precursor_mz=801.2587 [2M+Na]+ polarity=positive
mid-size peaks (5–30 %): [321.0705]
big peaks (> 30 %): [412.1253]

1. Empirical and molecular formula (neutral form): C20H18F3N3O2
2. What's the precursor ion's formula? C40H36F6N6NaO4+
3. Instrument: Bruker timsTOF Pro 2
4. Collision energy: stepped 20/40/60 eV
5. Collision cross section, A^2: 261.1
